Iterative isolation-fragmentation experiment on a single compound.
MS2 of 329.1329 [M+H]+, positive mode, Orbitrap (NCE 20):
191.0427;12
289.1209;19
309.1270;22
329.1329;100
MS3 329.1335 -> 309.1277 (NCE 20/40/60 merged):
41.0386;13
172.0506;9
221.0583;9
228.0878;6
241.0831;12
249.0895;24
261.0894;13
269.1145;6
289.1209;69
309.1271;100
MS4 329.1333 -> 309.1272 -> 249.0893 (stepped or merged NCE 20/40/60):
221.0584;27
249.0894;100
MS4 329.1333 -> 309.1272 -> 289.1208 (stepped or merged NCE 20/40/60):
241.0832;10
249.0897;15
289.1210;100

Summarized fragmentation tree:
C13H16F3N6O+ -(FH)-> C13H15F2N6O+ -(C3H5F)-> C10H10FN6O+
C13H16F3N6O+ -(FH)-> C13H15F2N6O+ -(FH)-> C13H14FN6O+
{"formula": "C13H15F3N6O", "smiles": "CCn1cc(C(=O)Nc2nnc(C)n2C2CC2)c(C(F)(F)F)n1", "name": "N-(4-cyclopropyl-5-methyl-4H-1,2,4-triazol-3-yl)-1-ethyl-3-(trifluoromethyl)-1H-pyrazole-4-carboxamide"}
